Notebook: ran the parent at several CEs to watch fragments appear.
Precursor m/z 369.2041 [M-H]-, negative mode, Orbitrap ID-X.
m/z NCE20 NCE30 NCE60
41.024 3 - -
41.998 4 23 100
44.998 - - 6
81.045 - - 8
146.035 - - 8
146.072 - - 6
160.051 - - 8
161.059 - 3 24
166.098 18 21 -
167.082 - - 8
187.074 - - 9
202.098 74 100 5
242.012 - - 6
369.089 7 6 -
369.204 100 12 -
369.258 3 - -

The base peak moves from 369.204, C19H25N6O2-, at the lowest energy to 41.998, CNO-, at the highest.
Which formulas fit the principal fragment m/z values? 202.098 C11H12N3O-, 166.098 C8H12N3O-, 41.998 CNO-
What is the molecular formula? C19H26N6O2
Deduced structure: Cc1nn(C)c(C)c1CC(=O)NC1CC(=O)N(C2CC2)C1c1ccnn1C
